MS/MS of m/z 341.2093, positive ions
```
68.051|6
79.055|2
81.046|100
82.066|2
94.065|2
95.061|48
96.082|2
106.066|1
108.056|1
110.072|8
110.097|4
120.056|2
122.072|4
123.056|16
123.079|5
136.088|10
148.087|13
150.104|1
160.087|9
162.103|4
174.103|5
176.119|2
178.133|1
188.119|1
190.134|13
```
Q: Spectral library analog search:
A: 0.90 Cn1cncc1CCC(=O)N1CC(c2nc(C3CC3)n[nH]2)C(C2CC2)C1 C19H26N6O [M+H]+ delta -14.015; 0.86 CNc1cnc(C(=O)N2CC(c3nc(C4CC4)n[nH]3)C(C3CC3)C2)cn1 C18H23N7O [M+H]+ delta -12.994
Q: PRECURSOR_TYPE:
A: [M+H]+
Q: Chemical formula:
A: C18H24N6O
Q: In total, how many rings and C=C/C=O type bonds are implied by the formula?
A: 10
Q: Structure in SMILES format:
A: O=C(CCc1c[nH]cn1)N1CC(c2nc(C3CC3)n[nH]2)C(C2CC2)C1
Q: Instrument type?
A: Bruker timsTOF Pro 2
Q: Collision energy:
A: 60 eV
Q: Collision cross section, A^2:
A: 192.6
